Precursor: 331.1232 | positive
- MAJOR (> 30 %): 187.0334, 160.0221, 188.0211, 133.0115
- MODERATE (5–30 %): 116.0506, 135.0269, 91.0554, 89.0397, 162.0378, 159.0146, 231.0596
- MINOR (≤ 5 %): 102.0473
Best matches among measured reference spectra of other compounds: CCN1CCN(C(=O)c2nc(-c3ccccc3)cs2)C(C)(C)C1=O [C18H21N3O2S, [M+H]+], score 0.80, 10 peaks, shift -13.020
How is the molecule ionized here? [M+H]+
Which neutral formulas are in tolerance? C9H18N10S2 (+0.6 ppm), C11H21F2N2O5P (+0.9 ppm), C16H18N4O2S (+2.7 ppm); 69 CHNOPSFCl formulas within 10 ppm
Empirical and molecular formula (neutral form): C16H18N4O2S
Which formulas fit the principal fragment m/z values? 187.0334 C10H7N2S+, 162.0378 C9H8NS+, 160.0221 C9H6NS+
Functional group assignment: amide, lactam, tertiary amine, benzene ring, piperazine, thiazole
Structural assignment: O=C1CN(CCNC(=O)c2nc(-c3ccccc3)cs2)CCN1
Which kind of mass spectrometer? Bruker timsTOF Pro 2
Which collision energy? 60 eV
CCS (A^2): 186.6
